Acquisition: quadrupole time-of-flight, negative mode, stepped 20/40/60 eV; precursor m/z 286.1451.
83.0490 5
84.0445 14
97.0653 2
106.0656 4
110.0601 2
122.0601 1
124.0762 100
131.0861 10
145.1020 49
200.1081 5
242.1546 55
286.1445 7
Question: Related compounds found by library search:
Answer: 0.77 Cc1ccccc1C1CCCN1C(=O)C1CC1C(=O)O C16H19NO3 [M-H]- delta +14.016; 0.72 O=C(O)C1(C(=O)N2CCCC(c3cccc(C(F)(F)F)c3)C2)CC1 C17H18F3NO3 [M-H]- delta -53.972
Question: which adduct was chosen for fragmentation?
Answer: [M-H]-
Question: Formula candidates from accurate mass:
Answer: C17H21NO3 (+0.8 ppm), C10H21N7OS (-1.6 ppm), C11H22N5O2P (+4.4 ppm), C15H20F3NO (+9.3 ppm); 16 CHNOPSFCl formulas within 10 ppm
Question: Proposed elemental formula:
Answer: C17H21NO3
Question: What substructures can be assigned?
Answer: carboxylic acid, amide, benzene ring, pyrrolidine
Question: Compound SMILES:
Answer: Cc1ccccc1C1CC(C)N(C(=O)C2(C(=O)O)CC2)C1
